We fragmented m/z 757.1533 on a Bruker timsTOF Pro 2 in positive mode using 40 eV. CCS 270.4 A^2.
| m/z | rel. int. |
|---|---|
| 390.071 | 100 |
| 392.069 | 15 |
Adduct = [2M+Na]+
Formula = C19H17N3OS2
Fragments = 390.071 C19H17N3NaOS2+
